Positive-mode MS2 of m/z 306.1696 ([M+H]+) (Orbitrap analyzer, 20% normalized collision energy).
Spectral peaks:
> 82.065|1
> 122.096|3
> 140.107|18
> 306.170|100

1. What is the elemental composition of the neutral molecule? C17H23NO4
2. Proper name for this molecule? anisodamine
3. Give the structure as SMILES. C12CC(OC(=O)C(CO)c3ccccc3)CC(C(O)C1)N2C
